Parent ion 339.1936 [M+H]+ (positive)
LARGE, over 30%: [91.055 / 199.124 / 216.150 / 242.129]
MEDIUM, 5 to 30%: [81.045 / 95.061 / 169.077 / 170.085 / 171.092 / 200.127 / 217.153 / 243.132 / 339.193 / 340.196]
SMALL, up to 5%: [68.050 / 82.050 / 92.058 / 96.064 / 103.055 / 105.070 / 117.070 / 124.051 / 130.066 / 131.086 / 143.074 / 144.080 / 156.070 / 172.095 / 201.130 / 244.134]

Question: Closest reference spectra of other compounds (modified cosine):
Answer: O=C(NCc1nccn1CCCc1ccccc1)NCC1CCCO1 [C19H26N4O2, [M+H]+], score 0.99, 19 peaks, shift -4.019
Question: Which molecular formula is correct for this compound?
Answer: C18H22N6O
Question: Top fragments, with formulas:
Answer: 242.129 C14H16N3O+, 216.150 C13H18N3+, 199.124 C13H15N2+, 95.061 C5H7N2+, 91.055 C7H7+, 81.045 C4H5N2+
Question: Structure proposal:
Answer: O=C(NCc1cc[nH]n1)NCc1nccn1CCCc1ccccc1
Question: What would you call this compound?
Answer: 1-{[1-(3-phenylpropyl)-1H-imidazol-2-yl]methyl}-3-[(1H-pyrazol-3-yl)methyl]urea
Question: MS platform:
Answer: Bruker timsTOF Pro 2
Question: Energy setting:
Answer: 20/40/60 eV combined
Question: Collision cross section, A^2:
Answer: 179.6
